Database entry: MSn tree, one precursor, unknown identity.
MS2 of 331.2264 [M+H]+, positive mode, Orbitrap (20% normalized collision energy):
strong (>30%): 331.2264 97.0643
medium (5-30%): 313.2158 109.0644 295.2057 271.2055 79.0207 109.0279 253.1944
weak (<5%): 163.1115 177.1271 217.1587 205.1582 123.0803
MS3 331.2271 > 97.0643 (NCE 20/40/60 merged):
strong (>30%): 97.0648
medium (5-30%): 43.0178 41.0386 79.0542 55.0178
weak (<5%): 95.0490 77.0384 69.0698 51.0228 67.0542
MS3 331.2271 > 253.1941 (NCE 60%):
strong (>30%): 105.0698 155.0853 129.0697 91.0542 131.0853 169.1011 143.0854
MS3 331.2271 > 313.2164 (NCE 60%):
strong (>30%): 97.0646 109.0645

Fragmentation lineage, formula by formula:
C21H31O3+ -(C15H22O2)-> C6H9O+
C21H31O3+ -(C2H6O3)-> C19H25+
C21H31O3+ -(H2O)-> C21H29O2+
Give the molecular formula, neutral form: C21H30O3. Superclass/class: Steroids and steroid derivatives / Pregnane steroids. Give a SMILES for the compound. CC(=O)C1(O)CCC2C3CCC4=CC(=O)CCC4(C)C3CCC21C. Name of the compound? hydroxyprogesterone.
